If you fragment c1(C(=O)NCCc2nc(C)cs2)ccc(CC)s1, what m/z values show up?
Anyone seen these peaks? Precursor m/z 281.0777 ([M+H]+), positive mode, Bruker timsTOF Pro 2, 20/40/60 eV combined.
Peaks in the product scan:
73.0107 | 5 / 77.0388 | 5 / 78.0461 | 2 / 96.0033 | 13 / 111.0268 | 4 / 123.9984 | 12 / 126.0380 | 100 / 128.0342 | 5 /
139.0220 | 76 / 141.0187 | 4 / 156.0484 | 6 / 281.0780 | 12
Ion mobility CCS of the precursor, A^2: 164.4
